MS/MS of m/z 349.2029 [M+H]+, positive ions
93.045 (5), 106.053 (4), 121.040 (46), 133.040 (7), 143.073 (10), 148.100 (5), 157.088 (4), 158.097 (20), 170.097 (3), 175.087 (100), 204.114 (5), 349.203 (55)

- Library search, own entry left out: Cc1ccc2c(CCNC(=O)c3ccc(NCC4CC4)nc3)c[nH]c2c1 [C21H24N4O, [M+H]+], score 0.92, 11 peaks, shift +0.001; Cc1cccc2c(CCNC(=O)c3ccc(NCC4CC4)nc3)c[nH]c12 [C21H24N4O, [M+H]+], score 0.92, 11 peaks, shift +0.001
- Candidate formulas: C21H24N4O (+1.8 ppm), C10H27ClF2N8O (-2.3 ppm), C11H25FN10S (-3.5 ppm); 34 CHNOPSFCl formulas within 10 ppm
- Anyone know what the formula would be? C21H24N4O
- Give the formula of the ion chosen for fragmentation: C21H25N4O+
- Which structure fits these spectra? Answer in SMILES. Cc1cccc2[nH]cc(CCNC(=O)c3ccc(NCC4CC4)nc3)c12
- Instrument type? Bruker timsTOF Pro 2
- Which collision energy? 20/40/60 eV combined
- CCS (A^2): 185.2
